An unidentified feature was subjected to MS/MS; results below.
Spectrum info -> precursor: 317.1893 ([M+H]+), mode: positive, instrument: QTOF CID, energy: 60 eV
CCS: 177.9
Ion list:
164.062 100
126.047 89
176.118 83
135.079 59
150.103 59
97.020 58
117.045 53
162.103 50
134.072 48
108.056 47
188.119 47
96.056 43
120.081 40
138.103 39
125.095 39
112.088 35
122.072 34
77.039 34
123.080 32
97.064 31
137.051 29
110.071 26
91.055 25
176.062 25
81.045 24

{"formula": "C16H21FN6", "smiles": "CC(C)c1n[nH]c(C2CN(c3cc(F)ncn3)CC2C2CC2)n1"}
